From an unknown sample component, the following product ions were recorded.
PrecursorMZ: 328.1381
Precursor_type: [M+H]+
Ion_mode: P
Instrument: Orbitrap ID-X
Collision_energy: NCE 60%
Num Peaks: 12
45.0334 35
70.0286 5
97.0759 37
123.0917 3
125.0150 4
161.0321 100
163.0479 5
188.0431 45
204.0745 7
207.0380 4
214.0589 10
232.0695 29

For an [M+H]+ ion, the uncharged species has mass 328.1381 - 1.0073 = 327.1308 Da.
Formula: C14H16F3N5O, +0.4 ppm, RDBE 8 (one of 21 candidates at 5 ppm).
Key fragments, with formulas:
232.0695 C9H9F3N3O+, loss of C5H8N2
214.0589 C9H7F3N3+, loss of C5H10N2O
204.0745 C8H9F3N3+, loss of C6H8N2O
188.0431 C7H5F3N3+, loss of C7H12N2O
163.0479 C6H6F3N2+, loss of C8H11N3O
161.0321 C6H4F3N2+, loss of C8H13N3O
97.0759 C5H9N2+, loss of C9H8F3N3O
70.0286 C3H4NO+, loss of C11H13F3N4
Correct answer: Cc1cc(C)n(CCNC(=O)c2cc(C(F)(F)F)nc(C)n2)n1 with formula C14H16F3N5O
